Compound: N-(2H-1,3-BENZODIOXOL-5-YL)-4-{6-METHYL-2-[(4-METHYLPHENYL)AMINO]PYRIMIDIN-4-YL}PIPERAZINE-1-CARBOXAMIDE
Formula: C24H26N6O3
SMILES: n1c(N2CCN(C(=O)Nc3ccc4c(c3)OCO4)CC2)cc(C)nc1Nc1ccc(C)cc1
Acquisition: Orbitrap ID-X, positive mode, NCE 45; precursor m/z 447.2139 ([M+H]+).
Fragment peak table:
intense [over 30%]	284.1871
moderate [5 to 30%]	241.1447 310.1665
faint [up to 5%]	447.2143 215.1292
